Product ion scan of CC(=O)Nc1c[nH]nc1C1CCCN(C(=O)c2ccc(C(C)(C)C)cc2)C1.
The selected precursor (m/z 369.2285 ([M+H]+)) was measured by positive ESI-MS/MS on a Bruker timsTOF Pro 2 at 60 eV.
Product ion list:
91.055 (26%) / 105.071 (31%) / 117.071 (7%) / 118.078 (39%) / 131.086 (5%) /
133.102 (17%) / 146.073 (48%) / 161.097 (100%)
Collision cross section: 196.6
